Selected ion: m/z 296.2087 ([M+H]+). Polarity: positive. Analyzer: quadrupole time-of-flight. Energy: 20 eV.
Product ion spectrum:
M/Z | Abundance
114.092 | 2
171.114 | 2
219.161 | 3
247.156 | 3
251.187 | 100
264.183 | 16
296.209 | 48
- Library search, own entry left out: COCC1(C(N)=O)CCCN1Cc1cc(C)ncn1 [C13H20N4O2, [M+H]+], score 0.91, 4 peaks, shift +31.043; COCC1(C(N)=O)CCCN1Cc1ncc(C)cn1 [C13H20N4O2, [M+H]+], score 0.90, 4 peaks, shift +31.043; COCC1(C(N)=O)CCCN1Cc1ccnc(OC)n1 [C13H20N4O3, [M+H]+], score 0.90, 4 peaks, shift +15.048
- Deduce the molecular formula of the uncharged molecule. C14H25N5O2
- Precursor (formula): C14H26N5O2+
- Fragment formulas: 264.183 C13H22N5O+; 251.187 C13H23N4O+
- What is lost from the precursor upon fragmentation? CH4O (methanol) to 264.183, CH3NO (formamide (or NH3 + CO)) to 251.187
- Top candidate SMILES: C1CCN(Cc2n[nH]c(C(C)(C)C)n2)C1(COC)C(N)=O
- Which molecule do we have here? 1-[(5-tert-butyl-1H-1,2,4-triazol-3-yl)methyl]-2-(methoxymethyl)pyrrolidine-2-carboxamide
